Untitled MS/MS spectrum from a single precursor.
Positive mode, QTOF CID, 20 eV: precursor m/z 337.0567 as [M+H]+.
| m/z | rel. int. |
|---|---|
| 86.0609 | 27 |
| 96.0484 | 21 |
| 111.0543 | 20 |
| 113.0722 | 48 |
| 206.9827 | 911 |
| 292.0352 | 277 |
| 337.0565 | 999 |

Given [M+H]+, one obtains M = 337.0567 - 1.0073 = 336.0494 Da.
10 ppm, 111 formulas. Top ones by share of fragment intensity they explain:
C8H9F5N4O5 +0.3 ppm, 100%
C14H10F2N4O2S +0.5 ppm, 100%
C13H12ClF3N2O3 +1.7 ppm, 100%
The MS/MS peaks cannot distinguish C13H12ClF3N2O3 from C8H9F5N4O5. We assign C13H12ClF3N2O3 (+1.7 ppm error, RDBE 7).
Can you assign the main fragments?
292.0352 C12H10ClF3NO2+, loss of formamide (or NH3 + CO) (CH3NO)
206.9827 C8H3ClF3O+, loss of C5H10N2O2
113.0722 C5H9N2O+, loss of C8H4ClF3O2
Rough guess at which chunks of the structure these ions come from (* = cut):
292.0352 *C1(O)CCN(C(=O)c2ccc(Cl)c(C(F)(F)F)c2)C1
206.9827 *C(=O)c1ccc(Cl)c(C(F)(F)F)c1
113.0722 *N1CCC(*)(C(N)=O)C1
Annotation: NC(=O)C1(O)CCN(C(=O)c2ccc(Cl)c(C(F)(F)F)c2)C1, C13H12ClF3N2O3
